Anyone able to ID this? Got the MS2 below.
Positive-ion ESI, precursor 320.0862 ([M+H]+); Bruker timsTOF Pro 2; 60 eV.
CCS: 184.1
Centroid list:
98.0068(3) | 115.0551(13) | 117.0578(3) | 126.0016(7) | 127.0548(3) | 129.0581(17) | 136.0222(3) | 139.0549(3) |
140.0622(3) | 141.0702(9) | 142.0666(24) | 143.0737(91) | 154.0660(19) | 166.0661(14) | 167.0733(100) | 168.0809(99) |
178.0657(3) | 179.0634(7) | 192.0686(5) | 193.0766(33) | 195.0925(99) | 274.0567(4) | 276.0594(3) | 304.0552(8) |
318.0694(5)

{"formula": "C18H13N3OS", "smiles": "CC(=Cc1ccc2cnccc2c1)c1nc2sccc2c(=O)[nH]1"}
